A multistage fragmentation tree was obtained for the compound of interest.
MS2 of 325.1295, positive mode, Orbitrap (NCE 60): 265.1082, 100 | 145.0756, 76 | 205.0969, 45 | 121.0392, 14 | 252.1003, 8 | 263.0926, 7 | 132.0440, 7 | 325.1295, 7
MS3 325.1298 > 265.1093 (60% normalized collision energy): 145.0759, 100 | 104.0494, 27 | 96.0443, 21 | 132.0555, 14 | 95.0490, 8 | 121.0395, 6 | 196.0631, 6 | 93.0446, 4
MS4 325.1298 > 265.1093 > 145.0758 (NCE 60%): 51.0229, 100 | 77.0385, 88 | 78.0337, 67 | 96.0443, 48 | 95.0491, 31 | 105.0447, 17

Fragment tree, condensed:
C17H17N4O3+ -(C2H4O2)-> C15H13N4O+
Adduct	[M+H]+
Formula	C17H16N4O3
Smiles	COCC(=O)Nc1ccc(-n2c(C)nc3ncccc3c2=O)cc1
